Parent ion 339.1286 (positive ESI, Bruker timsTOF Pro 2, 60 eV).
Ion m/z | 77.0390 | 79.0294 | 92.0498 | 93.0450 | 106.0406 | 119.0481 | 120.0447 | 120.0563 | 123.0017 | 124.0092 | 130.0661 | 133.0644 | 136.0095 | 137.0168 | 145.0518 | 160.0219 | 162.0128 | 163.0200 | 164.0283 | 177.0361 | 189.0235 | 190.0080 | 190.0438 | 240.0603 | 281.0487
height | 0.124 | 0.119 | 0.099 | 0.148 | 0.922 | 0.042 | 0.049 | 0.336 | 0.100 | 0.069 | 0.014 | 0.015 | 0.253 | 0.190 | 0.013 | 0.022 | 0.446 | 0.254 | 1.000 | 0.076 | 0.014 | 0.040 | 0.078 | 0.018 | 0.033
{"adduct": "[M+H]+", "formula": "C18H18N4OS", "smiles": "CCCCN(C(=O)c1cnc(-c2ncccn2)s1)c1ccccc1"}
